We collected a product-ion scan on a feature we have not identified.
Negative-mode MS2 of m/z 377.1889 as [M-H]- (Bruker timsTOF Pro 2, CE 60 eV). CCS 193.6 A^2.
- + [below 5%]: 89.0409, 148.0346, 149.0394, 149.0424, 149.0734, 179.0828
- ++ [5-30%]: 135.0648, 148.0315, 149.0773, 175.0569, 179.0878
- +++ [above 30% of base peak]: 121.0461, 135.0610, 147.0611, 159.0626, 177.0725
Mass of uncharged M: 378.1955. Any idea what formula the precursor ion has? C20H26FN2O4-. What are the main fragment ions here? 179.0878 C11H12FO-, 177.0725 C11H10FO-, 175.0569 C11H8FO-, 159.0626 C11H8F-, 149.0773 C10H10F-, 147.0611 C10H8F-, 135.0610 C9H8F-, 121.0461 C8H6F-. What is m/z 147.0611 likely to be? C10H8F-. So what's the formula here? C20H27FN2O4. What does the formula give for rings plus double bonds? 8. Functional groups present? amide, carbamate, benzene ring, piperidine, aryl fluoride. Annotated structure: CCOC(=O)N1CCC(NC(=O)C2(c3cccc(F)c3)CCOCC2)CC1. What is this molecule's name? ethyl 4-[4-(3-fluorophenyl)oxane-4-amido]piperidine-1-carboxylate.
